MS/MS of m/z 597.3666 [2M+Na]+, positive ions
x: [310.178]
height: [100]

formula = C18H25NO2
precursor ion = C36H50N2NaO4+
fragments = 310.178 C18H25NNaO2+
instrument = Bruker timsTOF Pro 2
collision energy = 20 eV
ccs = 231.3
